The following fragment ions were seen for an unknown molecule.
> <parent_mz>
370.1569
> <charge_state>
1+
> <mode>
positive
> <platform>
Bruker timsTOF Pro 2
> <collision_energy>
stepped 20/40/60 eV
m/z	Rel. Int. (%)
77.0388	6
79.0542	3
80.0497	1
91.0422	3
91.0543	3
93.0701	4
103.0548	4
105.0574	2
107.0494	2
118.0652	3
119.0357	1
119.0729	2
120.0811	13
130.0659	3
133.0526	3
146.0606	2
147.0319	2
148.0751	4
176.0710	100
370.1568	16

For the [M+H-CH3OH]+ case the neutral comes to 370.1569 + 31.0189 = 401.1758 Da.
For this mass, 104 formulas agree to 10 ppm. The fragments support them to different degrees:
C23H28ClNO3 +0.2 ppm, 100%
C22H28NO4P +0.6 ppm, 100%
C18H25F2N3O5 -1.0 ppm, 100%
C21H24FN3O4 +1.9 ppm, 100%
C13H23N9O6 -3.2 ppm, 100%
Fragment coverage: C21H24FN3O4 equals C13H23N9O6. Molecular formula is C21H24FN3O4 (+1.9 ppm, RDBE 11).
Major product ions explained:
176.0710 C10H10NO2+, loss of C10H11FN2O
148.0751 C9H10NO+, loss of C11H11FN2O2
120.0811 C8H10N+, loss of C12H11FN2O3
91.0422 C6H5N+, loss of C14H16FN2O3
77.0388 C6H5+, loss of C14H16FN3O3; phenyl
Annotated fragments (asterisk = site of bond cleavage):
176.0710 *C(=O)c1[nH]c(C)c(C(*)=O)c1CCC
120.0811 *c1[nH]c(C)c(*)c1CCC
Spectrum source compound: CCCc1c(C(=O)Nc2ccc(F)c(N3CCCC3=O)c2)[nH]c(C)c1C(=O)OC, C21H24FN3O4.
